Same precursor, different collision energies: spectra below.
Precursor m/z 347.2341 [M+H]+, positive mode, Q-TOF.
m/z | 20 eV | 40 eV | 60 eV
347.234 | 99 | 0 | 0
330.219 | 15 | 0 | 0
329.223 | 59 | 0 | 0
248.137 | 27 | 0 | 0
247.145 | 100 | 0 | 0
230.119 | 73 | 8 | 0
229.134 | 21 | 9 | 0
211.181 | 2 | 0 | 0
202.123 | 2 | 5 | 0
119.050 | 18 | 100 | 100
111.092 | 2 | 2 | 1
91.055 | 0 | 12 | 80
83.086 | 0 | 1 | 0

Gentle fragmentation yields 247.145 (C14H19N2O2+) as the main ion, while stronger fragmentation makes 119.050 (C8H7O+) the main ion.
Formula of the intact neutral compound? C20H30N2O3. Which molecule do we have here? N-(1-hydroxy-3-methylpentan-3-yl)-1-(4-methylbenzoyl)piperidine-3-carboxamide. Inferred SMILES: CCC(C)(CCO)NC(=O)C1CCCN(C(=O)c2ccc(C)cc2)C1.
